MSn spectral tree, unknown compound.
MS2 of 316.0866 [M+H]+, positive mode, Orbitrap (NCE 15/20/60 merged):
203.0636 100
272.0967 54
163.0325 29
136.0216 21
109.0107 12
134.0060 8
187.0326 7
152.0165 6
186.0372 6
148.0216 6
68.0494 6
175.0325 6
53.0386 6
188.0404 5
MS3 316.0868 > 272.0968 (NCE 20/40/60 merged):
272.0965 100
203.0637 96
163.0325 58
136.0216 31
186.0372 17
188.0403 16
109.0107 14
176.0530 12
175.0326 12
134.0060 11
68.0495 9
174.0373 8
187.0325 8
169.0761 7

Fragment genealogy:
C14H14N5O2S+ -(CO2)-> C13H14N5S+
formula	C14H13N5O2S
smiles	O=C(O)c1cn(C2CCN(c3nc4ccccc4s3)C2)nn1
